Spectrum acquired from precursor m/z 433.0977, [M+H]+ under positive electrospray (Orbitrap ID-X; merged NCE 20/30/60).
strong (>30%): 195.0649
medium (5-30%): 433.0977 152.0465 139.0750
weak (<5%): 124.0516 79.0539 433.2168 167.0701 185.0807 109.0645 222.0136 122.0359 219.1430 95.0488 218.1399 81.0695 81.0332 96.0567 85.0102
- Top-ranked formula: C21H21ClN2O4S
- What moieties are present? amide; methoxy; benzene ring; thiazole; aryl chloride
- Structure, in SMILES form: O(C)c1cc(C(=O)NCCc2csc(-c3ccc(Cl)cc3)n2)cc(OC)c1OC
